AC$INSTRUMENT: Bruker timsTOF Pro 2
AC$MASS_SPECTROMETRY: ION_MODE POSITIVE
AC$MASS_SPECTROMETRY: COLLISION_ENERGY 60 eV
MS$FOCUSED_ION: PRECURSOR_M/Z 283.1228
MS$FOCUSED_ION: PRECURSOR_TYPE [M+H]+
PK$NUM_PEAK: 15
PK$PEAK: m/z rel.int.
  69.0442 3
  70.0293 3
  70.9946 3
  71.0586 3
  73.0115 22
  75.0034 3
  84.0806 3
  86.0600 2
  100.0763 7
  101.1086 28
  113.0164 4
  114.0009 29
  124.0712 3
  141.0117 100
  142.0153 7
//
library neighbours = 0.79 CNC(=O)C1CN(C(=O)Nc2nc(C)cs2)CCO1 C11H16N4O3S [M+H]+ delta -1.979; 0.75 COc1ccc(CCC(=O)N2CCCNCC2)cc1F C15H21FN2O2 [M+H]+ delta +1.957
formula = C12H18N4O2S
rdbe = 6
smiles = CC(=O)N1CCCN(C(=O)Nc2nc(C)cs2)CC1
